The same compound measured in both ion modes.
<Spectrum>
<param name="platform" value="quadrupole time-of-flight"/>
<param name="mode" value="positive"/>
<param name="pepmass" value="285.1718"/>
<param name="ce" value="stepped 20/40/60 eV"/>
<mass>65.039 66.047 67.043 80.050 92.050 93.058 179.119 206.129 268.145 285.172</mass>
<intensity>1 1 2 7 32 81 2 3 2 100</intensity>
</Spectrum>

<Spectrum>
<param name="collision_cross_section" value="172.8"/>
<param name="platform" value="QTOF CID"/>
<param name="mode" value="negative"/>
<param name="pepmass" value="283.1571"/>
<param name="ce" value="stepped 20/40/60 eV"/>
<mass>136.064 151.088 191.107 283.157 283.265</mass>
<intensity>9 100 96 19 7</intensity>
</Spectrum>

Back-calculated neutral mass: 284.1645 from 285.1718 as [M+H]+; 284.1644 from 283.1571 as [M-H]-.
{"formula": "C16H20N4O", "fragments": "from the [M+H]+ precursor, 93.058 C6H7N+; 92.050 C6H6N+; 80.050 C5H6N+", "smiles": "CC(C)(C)c1nn(Cc2cccnc2)c(O)c1CCC#N", "name": "3-{3-tert-butyl-5-hydroxy-1-[(pyridin-3-yl)methyl]-1H-pyrazol-4-yl}propanenitrile"}
